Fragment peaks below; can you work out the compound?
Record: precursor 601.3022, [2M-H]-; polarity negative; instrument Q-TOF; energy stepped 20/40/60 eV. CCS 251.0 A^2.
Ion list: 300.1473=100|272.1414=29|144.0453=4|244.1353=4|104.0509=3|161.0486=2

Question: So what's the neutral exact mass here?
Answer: 301.1539
Question: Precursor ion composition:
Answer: C30H37N10O4-
Question: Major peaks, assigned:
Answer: 300.1473 C15H18N5O2-; 144.0453 C9H6NO-; 104.0509 C7H6N-
Question: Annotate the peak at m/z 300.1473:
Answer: C15H18N5O2-
Question: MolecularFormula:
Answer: C15H19N5O2
Question: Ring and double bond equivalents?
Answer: 9
Question: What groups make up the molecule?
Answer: amide, benzene ring
Question: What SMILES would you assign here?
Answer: O=C(COC1CCCCC1)Nc1cccc(-c2nnn[nH]2)c1
